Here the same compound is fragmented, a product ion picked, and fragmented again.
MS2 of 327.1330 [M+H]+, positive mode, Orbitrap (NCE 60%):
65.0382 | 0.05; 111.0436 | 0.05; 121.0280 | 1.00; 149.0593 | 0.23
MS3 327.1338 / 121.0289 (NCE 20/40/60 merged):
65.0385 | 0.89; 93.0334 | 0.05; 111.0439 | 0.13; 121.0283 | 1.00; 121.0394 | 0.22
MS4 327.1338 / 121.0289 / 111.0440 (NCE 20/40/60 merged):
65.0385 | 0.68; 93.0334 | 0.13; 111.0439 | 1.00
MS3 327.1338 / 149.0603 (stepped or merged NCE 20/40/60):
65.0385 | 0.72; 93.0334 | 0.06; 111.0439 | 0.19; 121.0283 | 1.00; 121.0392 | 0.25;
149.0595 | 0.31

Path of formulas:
C18H19N2O4+, minus C11H14N2O2 gives C7H5O2+
C18H19N2O4+, minus C9H10N2O2 gives C9H9O2+
1. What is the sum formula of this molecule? C18H18N2O4
2. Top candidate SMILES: CCOc1ccc(C(=O)NN2C(=O)C3C4C=CC(C4)C3C2=O)cc1
